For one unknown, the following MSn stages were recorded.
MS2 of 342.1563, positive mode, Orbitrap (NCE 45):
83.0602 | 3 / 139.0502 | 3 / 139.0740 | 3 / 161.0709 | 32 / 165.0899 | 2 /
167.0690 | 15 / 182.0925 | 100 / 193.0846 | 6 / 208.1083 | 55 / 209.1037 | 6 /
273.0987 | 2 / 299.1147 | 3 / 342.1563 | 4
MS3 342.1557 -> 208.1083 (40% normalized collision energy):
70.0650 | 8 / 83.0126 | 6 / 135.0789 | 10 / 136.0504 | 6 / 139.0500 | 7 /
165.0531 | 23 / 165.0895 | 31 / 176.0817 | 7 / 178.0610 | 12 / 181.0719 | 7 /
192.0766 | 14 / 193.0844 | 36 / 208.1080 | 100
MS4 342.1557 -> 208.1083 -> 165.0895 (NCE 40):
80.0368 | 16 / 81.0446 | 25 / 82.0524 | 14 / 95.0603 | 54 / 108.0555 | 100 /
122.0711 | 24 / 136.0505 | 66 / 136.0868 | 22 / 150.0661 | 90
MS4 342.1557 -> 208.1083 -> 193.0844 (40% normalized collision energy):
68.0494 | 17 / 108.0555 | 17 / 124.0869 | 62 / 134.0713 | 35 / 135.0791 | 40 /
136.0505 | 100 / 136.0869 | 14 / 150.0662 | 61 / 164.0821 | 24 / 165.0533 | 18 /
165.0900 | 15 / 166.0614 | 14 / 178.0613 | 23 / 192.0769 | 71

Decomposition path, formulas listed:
C17H20N5O3+ -(C7H6N2O)-> C10H14N3O2+ -(C2H3O)-> C8H11N3O+
C17H20N5O3+ -(C7H6N2O)-> C10H14N3O2+ -(CH3)-> C9H11N3O2+
1. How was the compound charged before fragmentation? [M+H]+
2. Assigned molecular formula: C17H19N5O3
3. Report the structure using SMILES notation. N1(c2nc(OC)cc(OC)n2)CCN(c2nc3ccccc3o2)CC1
